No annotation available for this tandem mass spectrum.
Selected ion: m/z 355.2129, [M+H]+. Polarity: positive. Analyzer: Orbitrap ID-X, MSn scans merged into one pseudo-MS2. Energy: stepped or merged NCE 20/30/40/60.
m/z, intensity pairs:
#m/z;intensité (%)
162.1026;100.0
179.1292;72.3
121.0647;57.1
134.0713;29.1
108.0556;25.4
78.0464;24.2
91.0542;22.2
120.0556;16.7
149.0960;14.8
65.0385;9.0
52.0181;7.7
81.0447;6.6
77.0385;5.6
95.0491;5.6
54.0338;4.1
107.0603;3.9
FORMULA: C20H26N4O2
SMILES: CCC(C(=O)NC1CCCN(c2cccnn2)C1)c1ccc(OC)cc1
